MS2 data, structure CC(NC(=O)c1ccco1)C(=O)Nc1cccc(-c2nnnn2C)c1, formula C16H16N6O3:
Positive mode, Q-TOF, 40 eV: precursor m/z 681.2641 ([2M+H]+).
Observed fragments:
strong (>30%): 138.0550 166.0499 176.0935
medium (5-30%): 95.0129
weak (<5%): 177.0882
